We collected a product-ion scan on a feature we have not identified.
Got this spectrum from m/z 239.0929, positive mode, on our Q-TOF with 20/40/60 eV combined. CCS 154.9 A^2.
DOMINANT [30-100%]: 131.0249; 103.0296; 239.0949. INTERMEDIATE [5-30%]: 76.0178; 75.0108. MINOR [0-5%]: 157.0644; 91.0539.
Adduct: [M+H-CH3OH]+
Neutral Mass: 270.1117
Precursor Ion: C13H11N4O+
Fragments: 131.0249 C7H3N2O+; 103.0296 C6H3N2+; 76.0178 C5H2N+
Formula: C14H14N4O2
Rdbe: 10
Groups: methoxy; nitrile; pyridine
Smiles: COC(C)(c1noc(-c2ccc(C#N)nc2)n1)C1CC1
